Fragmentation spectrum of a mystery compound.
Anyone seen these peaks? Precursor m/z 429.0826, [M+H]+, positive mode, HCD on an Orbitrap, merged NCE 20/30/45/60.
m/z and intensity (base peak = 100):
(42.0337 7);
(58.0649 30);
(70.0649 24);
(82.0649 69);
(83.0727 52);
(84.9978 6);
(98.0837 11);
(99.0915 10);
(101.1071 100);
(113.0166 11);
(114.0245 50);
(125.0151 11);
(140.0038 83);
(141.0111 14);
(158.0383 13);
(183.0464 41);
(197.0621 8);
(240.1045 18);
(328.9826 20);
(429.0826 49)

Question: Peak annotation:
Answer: 114.0245 C4H6N2S+; 101.1071 C5H13N2+; 83.0727 C5H9N+; 82.0649 C5H8N+; 58.0649 C3H8N+
Question: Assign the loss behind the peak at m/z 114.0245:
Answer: C13H16ClN2O3S
Question: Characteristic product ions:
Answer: 125.0151 = chlorobenzyl
Question: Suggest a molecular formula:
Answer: C17H21ClN4O3S2
Question: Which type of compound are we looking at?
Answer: Benzenesulfonamides
Question: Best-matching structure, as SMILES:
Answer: Cc1c(Cl)cccc1S(=O)(=O)Nc1nc(CC(=O)N2CCN(C)CC2)cs1
